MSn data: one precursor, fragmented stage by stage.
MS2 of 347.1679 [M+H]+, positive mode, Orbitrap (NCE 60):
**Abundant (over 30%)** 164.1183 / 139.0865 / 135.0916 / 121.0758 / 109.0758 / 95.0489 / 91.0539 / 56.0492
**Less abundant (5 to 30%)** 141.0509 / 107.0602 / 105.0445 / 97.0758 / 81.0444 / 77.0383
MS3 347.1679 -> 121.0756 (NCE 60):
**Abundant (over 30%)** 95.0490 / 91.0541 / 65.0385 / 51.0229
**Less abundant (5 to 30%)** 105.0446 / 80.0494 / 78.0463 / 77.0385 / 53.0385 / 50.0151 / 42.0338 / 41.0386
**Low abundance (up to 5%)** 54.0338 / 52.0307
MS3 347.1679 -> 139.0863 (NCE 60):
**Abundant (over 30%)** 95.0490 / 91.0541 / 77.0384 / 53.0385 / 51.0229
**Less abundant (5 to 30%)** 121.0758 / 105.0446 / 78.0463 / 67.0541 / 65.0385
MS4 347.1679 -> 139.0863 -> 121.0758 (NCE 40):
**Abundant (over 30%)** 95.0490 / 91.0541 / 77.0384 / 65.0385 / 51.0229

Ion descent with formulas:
C18H21F2N4O+ -(C11H12F2N2O)-> C7H9N2+
Formula: C18H20F2N4O
Smiles: O=C(NC(c1ccccc1)C(F)F)N1CCn2nc(C3CC3)cc2C1
